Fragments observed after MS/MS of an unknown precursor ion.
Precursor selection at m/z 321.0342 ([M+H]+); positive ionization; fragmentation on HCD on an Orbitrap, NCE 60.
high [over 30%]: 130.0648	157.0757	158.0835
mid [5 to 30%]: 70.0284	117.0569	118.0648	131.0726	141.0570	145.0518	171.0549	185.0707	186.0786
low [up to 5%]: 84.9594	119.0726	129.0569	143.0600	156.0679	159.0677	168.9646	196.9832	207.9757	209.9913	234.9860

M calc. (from [M+H]+): 321.0342 - 1.0073 = 320.0269 Da
The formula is C13H13BrN4O (-1.1 ppm, RDBE 9).
Taking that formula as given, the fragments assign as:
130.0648 C9H8N+, loss of C4H6BrN3O
118.0648 C8H8N+, loss of C5H6BrN3O
117.0569 C8H7N+, loss of C5H7BrN3O
70.0284 C3H4NO+, loss of C10H10BrN3
These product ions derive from c12cc(Br)ccc1N(C(=O)c1cnnn1CC)CC2, molecular formula C13H13BrN4O.
